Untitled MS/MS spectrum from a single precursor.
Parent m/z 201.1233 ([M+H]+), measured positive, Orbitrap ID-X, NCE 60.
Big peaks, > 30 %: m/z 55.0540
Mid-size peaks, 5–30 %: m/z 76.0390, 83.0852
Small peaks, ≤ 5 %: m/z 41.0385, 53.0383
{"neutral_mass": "200.1161", "formula": "C9H16N2O3", "rdbe": "3", "groups": "carboxylic acid, urea", "name": "N-[(CYCLOHEXYLAMINO)CARBONYL]GLYCINE", "smiles": "O=C(O)CNC(=O)NC1CCCCC1"}
